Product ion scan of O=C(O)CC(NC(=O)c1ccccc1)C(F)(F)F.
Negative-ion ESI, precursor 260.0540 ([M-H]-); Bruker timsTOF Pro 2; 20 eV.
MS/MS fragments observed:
high, over 30% at m/z 120.0456 196.0578 260.0536.
mid, 5 to 30% at m/z 139.0014 176.0515.
CCS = 151.8
